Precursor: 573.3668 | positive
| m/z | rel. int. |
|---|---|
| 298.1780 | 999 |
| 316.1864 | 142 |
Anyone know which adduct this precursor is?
[2M+Na]+
Exact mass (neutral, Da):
275.1885
Assigned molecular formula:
C17H25NO2
MS2 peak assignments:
298.1780 C17H25NNaO2+
Instrument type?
Bruker timsTOF Pro 2
Energy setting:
60 eV
Collision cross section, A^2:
253.2
